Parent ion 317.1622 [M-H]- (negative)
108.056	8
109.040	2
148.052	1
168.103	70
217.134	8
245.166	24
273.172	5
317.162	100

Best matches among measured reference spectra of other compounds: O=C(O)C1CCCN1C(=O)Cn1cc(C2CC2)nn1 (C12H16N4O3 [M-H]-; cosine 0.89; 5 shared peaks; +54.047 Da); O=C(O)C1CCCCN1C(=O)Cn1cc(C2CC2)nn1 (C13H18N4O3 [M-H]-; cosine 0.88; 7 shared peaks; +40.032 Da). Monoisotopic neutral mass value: 318.1692. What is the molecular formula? C16H22N4O3. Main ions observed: 273.172 C15H21N4O-; 168.103 C9H14NO2-; 108.056 C5H6N3-. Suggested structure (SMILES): C(=O)(O)C1CC2CCCCC2N1C(=O)Cn1cc(C2CC2)nn1. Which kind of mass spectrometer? Bruker timsTOF Pro 2. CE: stepped 20/40/60 eV. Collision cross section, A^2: 182.1.
